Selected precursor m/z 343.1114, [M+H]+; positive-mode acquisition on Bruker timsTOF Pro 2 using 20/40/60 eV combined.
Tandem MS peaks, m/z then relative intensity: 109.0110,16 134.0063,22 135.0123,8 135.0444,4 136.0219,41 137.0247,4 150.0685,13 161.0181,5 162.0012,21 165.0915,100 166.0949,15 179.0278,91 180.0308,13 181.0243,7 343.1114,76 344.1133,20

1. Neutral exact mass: 342.1038
2. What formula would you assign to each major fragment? 179.0278 C8H7N2OS+, 165.0915 C10H13O2+, 136.0219 C7H6NS+
3. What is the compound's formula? C18H18N2O3S
4. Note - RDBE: 11
5. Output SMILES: COc1ccc(C(C)NC(=O)c2ccc3ncsc3c2)cc1OC
6. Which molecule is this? N-[1-(3,4-dimethoxyphenyl)ethyl]-1,3-benzothiazole-6-carboxamide
